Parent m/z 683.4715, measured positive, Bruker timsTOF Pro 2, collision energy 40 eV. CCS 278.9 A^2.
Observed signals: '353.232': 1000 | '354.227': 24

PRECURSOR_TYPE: [2M+Na]+
What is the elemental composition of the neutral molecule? C19H30N4O
Assigned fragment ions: 353.232 C19H30N4NaO+
